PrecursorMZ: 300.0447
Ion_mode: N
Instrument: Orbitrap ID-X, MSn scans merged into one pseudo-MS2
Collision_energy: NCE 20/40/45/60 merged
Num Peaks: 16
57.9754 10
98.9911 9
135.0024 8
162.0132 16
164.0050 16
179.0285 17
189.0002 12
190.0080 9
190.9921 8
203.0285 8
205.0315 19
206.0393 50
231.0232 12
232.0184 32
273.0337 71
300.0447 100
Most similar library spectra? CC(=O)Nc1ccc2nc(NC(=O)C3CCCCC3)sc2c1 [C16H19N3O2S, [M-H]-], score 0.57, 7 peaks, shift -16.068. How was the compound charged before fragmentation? [M-H]-. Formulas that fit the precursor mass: C14H11N3O3S (-0.5 ppm), C8H10F3N3O6 (-0.6 ppm), C9H12ClN7OS (+2.4 ppm); 27 CHNOPSFCl formulas within 5 ppm. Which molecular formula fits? C14H11N3O3S. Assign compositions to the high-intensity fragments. 232.0184 C10H6N3O2S-; 206.0393 C9H8N3OS-; 205.0315 C9H7N3OS-; 190.0080 C8H4N3OS-; 189.0002 C8H3N3OS-; 179.0285 C8H7N2OS-; 162.0132 C7H4N3S-. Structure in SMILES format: CC(=O)Nc1ccc2nc(NC(=O)c3ccco3)sc2c1.
